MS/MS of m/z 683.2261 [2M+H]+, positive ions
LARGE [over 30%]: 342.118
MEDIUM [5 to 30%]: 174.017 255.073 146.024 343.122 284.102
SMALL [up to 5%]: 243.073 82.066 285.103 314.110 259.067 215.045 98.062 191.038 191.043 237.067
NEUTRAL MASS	341.1100
FORMULA	C14H14F3N5O2
FRAGMENTS	342.118 C14H15F3N5O2+, 82.066 C5H8N+
SMILES	O=C(c1ccc(C(F)(F)F)cn1)N1CCC(O)(Cn2ccnn2)C1
INSTRUMENT	Bruker timsTOF Pro 2
COLLISION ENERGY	20/40/60 eV combined
CCS	249.0
